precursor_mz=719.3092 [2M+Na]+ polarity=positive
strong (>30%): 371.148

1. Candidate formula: C20H20N4O2
2. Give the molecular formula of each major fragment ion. 371.148 C20H20N4NaO2+
3. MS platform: Bruker timsTOF Pro 2
4. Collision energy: 60 eV
5. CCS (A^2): 257.6
